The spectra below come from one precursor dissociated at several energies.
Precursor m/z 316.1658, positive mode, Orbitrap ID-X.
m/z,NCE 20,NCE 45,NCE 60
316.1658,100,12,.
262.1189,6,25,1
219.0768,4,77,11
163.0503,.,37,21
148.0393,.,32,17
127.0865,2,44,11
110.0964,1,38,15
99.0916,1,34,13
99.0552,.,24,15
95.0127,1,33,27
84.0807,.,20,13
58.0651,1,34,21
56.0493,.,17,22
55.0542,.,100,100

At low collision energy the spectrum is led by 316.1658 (C17H22N3O3+); at high energy, 55.0542 (C4H7+) takes over.
- Selected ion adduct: [M+H]+
- Molecular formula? C17H21N3O3
- SMILES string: O=C(c1cc(-c2ccco2)on1)N1CCCN(C2CCC2)CC1
- What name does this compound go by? (4-cyclobutyl-1,4-diazepan-1-yl)(5-(furan-2-yl)isoxazol-3-yl)methanone
